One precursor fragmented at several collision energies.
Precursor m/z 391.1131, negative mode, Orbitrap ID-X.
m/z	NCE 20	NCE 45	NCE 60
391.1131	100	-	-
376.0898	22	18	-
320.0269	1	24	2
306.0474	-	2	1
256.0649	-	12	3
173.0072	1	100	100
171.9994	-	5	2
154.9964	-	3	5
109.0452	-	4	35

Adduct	[M-H]-
Fragments	376.0898 C18H17FN2O4S-, 320.0269 C14H9FN2O4S-, 256.0649 C11H14NO4S-, 109.0452 C7H6F-
Formula	C19H21FN2O4S
Smiles	Cc1cc(F)ccc1S(=O)(=O)Nc1ccc2c(c1)N(C)C(=O)C(C)(C)CO2
